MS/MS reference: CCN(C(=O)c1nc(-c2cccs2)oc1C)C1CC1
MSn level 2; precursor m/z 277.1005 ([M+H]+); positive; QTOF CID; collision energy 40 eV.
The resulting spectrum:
94.9952;0.05 | 122.0063;1.00 "C6H4NS+" | 150.0012;0.27 "C7H4NOS+" | 164.0170;0.23 "C8H6NOS+" | 192.0119;0.23 "C9H6NO2S+"
